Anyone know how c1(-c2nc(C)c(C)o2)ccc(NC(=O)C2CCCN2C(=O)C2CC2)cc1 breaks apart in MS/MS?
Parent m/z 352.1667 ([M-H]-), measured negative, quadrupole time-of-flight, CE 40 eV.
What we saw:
TALL, over 30%:
187.088 [C11H11N2O-] 284.141 [C16H18N3O2-]
MEDIUM, 5 to 30%:
118.066 [C8H8N-] 352.168 [C20H22N3O3-]
SHORT, up to 5%:
146.060 [C9H8NO-] 282.124 [C16H16N3O2-] 285.149
CCS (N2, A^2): 199.3
